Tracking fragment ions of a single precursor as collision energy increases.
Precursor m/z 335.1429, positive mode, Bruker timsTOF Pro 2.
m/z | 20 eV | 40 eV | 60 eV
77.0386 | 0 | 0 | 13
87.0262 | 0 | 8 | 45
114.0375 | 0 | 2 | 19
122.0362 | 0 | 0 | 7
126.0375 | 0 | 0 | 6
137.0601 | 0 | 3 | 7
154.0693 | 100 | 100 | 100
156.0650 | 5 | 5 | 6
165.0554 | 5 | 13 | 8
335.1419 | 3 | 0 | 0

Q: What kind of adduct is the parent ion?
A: [M+H]+
Q: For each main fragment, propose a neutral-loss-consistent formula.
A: 165.0554 C9H9O3+; 154.0693 C8H12NS+; 114.0375 C5H8NS+; 77.0386 C6H5+
Q: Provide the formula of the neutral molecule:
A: C17H22N2O3S
Q: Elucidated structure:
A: O=C(NC(C)(C)c1nc(C)c(C)s1)c1ccc(OC)c(OC)c1
Q: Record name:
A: N-[2-(4,5-dimethyl-1,3-thiazol-2-yl)propan-2-yl]-3,4-dimethoxybenzamide
